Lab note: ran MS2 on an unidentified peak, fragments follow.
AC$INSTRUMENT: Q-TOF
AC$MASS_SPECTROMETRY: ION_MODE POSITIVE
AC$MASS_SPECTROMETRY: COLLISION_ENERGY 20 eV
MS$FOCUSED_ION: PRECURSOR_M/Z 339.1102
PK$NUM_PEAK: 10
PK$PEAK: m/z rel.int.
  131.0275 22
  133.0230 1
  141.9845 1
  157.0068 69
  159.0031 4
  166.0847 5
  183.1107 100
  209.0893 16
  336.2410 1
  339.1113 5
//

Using [M+H]+, the arithmetic 339.1102 - 1.0073 gives 338.1029 Da for M.
Searched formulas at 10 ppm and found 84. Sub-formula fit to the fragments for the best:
C14H15FN4O5 +0.8 ppm, 99%
C12H17F3N4O2S +1.5 ppm, 99%
C10H14N10O2S +2.2 ppm, 99%
C12H17F3N4O2S and C14H15FN4O5 explain the fragments about equally well. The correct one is C12H17F3N4O2S (+1.5 ppm, RDBE 5).
The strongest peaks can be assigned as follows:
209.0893 C8H12F3N2O+, loss of C4H6N2OS
183.1107 C7H14F3N2+, loss of C5H4N2O2S
166.0847 C7H11F3N+, loss of C5H7N3O2S
157.0068 C5H5N2O2S+, loss of C7H13F3N2
131.0275 C4H7N2OS+, loss of C8H11F3N2O
For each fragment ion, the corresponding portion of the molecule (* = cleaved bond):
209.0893 *C(=O)NCC1CCN(CC(F)(F)F)C1
183.1107 *NCC1CCN(CC(F)(F)F)C1
166.0847 *CC1CCN(CC(F)(F)F)C1
157.0068 *C(=O)Nc1ncc(OC)s1
In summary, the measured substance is COc1cnc(NC(=O)NCC2CCN(CC(F)(F)F)C2)s1, of composition C12H17F3N4O2S.
